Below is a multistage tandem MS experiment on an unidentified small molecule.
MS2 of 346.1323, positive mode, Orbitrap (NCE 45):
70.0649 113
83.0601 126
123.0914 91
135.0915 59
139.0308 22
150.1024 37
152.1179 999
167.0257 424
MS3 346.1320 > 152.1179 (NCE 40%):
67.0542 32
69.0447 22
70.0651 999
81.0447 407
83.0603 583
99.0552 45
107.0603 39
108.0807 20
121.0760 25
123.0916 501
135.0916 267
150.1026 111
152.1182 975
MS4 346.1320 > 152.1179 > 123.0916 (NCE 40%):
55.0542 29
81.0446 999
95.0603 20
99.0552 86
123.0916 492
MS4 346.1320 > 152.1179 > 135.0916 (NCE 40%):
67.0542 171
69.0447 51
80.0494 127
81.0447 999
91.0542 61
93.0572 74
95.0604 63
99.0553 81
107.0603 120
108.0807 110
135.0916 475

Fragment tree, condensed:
C18H21ClN3O2+ -(C10H7ClO2)-> C8H14N3+ -(CH3N)-> C7H11N2+
C18H21ClN3O2+ -(C10H7ClO2)-> C8H14N3+ -(H3N)-> C8H11N2+
ADDUCT	[M+H]+
FORMULA	C18H20ClN3O2
SMILES	O=C(Cc1cc(Cl)cc2c1OCC2)N1CCCC(c2ccn[nH]2)C1
